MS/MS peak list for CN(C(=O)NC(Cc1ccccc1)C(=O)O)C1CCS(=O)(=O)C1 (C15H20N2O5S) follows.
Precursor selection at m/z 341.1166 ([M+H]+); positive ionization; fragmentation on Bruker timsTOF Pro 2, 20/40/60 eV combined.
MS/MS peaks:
70.066(5),119.017(7),120.082(3),128.050(2),146.061(2),150.059(100),176.039(11),295.112(4)
